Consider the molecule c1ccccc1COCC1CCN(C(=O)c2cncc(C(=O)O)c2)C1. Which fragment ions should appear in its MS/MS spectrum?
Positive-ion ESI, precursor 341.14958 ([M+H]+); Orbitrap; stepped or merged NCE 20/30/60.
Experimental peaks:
strong (>30%): 91.05407 341.14929
medium (5-30%): 68.04922 84.08061 152.03424 190.12267
weak (<5%): 82.06492 124.03921
